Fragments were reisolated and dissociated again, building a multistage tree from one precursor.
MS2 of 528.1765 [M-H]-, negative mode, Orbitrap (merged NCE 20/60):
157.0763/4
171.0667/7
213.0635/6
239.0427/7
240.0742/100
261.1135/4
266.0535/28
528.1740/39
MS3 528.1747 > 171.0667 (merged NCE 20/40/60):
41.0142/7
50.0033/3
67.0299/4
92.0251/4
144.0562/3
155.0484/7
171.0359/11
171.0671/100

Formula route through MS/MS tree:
C28H21F3N7O- -(C19H14F3N3O)-> C9H7N4-
Neutral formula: C28H22F3N7O. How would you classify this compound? Benzene and substituted derivatives / Anilides. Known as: Nilotinib. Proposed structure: c1cncc(-c2ccnc(Nc3cc(C(=O)Nc4cc(-n5cnc(C)c5)cc(C(F)(F)F)c4)ccc3C)n2)c1.
